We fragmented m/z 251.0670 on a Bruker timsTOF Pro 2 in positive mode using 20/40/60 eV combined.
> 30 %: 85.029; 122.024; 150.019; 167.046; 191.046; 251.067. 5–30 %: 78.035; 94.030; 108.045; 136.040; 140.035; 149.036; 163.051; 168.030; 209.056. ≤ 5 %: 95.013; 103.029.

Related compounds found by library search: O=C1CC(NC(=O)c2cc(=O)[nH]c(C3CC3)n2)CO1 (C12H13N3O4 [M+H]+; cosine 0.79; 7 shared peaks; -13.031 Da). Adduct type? [M+H]+. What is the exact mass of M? 250.0590. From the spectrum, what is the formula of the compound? C11H10N2O5. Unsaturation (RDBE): 8. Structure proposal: OC(=O)c1ccc(C(=O)NC2COC(=O)C2)nc1.
